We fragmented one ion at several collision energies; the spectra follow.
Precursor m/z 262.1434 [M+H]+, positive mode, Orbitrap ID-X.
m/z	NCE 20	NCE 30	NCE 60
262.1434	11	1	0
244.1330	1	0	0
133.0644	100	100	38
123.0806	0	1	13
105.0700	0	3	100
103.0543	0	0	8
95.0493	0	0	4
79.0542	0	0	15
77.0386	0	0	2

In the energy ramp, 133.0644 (C9H9O+) starts as the base peak and 105.0700 (C8H9+) ends as it.
{"fragments": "133.0644 C9H9O+, 105.0700 C8H9+, 79.0542 C6H7+", "formula": "C15H19NO3", "smiles": "Cc1cccc(C)c1C(=O)N1CCCC(C(=O)O)C1"}
